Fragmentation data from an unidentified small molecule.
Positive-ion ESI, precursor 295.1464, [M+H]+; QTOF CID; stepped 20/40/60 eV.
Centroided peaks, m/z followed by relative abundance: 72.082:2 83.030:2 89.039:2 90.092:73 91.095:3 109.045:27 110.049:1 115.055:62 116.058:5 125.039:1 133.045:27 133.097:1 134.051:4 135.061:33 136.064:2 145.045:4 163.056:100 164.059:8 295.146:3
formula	C15H19FN2O3
smiles	c12cccc(F)c1oc(C(C)NC(=O)NC(CC)CO)c2
